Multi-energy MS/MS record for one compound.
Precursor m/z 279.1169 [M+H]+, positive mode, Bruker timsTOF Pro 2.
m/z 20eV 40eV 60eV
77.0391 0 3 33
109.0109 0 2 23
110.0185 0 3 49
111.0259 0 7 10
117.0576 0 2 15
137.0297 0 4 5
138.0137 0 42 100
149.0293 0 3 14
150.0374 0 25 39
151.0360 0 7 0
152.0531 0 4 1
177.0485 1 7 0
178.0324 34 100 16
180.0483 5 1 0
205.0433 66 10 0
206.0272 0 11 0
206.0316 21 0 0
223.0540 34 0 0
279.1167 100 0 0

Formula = C14H18N2O2S
Smiles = CCC(C)NC(=O)Cc1nc(-c2ccco2)c(C)s1
